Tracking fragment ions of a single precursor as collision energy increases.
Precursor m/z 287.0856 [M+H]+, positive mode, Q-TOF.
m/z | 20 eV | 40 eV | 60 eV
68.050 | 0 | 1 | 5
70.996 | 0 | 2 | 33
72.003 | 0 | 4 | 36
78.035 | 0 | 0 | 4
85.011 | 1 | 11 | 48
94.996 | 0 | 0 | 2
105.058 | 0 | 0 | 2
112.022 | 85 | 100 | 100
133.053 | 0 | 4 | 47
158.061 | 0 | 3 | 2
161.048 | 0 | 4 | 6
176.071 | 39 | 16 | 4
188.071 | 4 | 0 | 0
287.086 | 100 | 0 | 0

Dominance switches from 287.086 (C15H15N2O2S+) to 112.022 (C5H6NS+) across the collision energy range.
Neutral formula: C15H14N2O2S. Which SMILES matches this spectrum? COc1ccc2c(OCc3ncc(C)s3)ccnc2c1.
